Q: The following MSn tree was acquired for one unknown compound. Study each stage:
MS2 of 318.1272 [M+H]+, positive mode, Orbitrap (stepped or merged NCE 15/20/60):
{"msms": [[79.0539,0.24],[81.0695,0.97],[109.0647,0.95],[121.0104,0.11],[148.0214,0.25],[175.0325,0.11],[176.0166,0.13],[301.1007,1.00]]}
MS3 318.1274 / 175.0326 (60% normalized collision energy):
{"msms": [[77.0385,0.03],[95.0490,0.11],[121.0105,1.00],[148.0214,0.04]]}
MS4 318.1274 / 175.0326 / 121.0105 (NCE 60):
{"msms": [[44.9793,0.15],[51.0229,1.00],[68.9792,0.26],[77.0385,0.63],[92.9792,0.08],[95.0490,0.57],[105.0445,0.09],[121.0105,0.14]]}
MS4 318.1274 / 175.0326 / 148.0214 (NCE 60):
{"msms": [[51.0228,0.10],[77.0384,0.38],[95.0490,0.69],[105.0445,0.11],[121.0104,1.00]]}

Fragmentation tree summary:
C16H20N3O2S+, minus C7H13NO2 gives C9H7N2S+, minus C2H2N2 gives C7H5S+
C16H20N3O2S+, minus C7H13NO2 gives C9H7N2S+, minus CHN gives C8H6NS+
Question: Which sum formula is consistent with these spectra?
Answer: C16H19N3O2S
Question: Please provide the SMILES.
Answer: NC(=O)C1CCCCC1NC(=O)Cc1nsc2ccccc12
